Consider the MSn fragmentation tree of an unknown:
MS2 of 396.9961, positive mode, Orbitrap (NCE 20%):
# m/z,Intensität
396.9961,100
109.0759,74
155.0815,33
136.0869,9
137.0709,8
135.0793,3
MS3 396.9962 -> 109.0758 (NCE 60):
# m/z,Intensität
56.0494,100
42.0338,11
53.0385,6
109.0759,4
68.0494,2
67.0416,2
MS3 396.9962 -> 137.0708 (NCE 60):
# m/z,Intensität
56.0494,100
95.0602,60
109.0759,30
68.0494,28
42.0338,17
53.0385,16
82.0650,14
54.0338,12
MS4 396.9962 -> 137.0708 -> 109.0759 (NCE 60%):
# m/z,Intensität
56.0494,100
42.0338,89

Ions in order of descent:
C14H14BrN4O3S+ -(C8H5BrN2O3S)-> C6H9N2+
C14H14BrN4O3S+ -(C7H5BrN2O2S)-> C7H9N2O+ -(CO)-> C6H9N2+
ADDUCT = [M+H]+
FORMULA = C14H13BrN4O3S
SMILES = Cc1c(CC(=O)NS(=O)(=O)c2cc(Br)cc(C#N)c2)cnn1C
